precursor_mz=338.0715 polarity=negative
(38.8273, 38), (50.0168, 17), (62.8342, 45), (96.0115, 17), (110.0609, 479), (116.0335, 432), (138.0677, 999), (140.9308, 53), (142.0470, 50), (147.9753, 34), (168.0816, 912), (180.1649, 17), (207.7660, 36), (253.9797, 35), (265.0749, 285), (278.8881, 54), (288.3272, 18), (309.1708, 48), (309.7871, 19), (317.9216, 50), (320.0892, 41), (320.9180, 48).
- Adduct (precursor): [M-H]-
- Candidate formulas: C15H15ClFN3O3 (+0.5 ppm), C13H19F2NO3S2 (+3.9 ppm), C21H10FN3O (-5.9 ppm), C12H15F2NO8 (+6.5 ppm); 88 CHNOPSFCl formulas within 10 ppm
- Provide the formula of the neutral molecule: C15H15ClFN3O3
- Groups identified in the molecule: amide, benzene ring, pyrazole, aryl fluoride, aryl chloride
- Report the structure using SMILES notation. c1c(F)ccc(CC(=O)NC2COCC2Oc2cn[nH]c2)c1Cl
- Instrument: Bruker timsTOF Pro 2
- Which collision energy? stepped 20/40/60 eV
- Collision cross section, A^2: 179.9
